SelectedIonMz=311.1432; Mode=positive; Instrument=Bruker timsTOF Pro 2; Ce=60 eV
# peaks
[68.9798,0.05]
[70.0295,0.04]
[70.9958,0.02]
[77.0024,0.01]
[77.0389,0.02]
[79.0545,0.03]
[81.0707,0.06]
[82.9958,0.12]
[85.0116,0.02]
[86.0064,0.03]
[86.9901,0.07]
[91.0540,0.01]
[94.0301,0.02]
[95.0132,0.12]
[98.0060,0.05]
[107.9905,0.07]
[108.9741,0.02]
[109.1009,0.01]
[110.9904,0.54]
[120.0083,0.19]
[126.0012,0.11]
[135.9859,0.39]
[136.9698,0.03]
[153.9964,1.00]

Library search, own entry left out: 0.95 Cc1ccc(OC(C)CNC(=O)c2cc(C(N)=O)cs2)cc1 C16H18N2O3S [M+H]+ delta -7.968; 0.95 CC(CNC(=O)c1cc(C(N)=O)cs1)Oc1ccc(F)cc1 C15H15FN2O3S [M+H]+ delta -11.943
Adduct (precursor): [M+H]+
Identify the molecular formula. C15H22N2O3S
What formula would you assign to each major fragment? 153.9964 C6H4NO2S+; 135.9859 C6H2NOS+; 126.0012 C5H4NOS+; 110.9904 C5H3OS+; 82.9958 C4H3S+
Give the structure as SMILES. CCCC1(COC)CCCN1C(=O)c1cc(C(N)=O)cs1
